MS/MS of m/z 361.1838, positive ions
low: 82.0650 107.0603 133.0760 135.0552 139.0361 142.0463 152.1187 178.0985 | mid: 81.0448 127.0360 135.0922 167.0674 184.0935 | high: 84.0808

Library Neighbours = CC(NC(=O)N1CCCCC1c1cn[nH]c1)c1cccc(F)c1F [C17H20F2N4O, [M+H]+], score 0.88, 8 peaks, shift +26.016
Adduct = [M+H]+
Candidate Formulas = C19H22F2N4O (+1.0 ppm), C14H20N10O2 (-1.5 ppm), C13H24F4N4O3 (-5.4 ppm), C15H28ClF3N2O2 (-7.3 ppm), C18H32O3S2 (-7.7 ppm); 62 CHNOPSFCl formulas within 10 ppm
Formula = C19H22F2N4O
Smiles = O=C(NCC1(c2ccc(F)cc2F)CC1)N1CCCCC1c1cn[nH]c1
Instrument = Bruker timsTOF Pro 2
Collision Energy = 40 eV
Ccs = 180.8
